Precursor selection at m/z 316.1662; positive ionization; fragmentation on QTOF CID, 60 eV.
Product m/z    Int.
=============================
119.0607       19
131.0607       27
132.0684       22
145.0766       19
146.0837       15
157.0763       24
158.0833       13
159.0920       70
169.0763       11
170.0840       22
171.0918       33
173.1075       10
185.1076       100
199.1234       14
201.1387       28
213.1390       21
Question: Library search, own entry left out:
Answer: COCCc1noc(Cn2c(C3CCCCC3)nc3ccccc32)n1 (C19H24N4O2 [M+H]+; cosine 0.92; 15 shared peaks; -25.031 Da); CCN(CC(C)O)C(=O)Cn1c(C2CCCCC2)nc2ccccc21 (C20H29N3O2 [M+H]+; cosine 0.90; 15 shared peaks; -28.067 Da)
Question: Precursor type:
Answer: [M+H]+
Question: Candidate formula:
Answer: C17H21N3O3
Question: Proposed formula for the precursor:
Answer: C17H22N3O3+
Question: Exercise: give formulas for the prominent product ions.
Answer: 201.1387 C13H17N2+, 185.1076 C12H13N2+, 171.0918 C11H11N2+, 159.0920 C10H11N2+, 131.0607 C8H7N2+
Question: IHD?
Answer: 9
Question: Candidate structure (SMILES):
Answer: C1CCC(c2nc3ccccc3n2CC(=O)NCC(=O)O)CC1
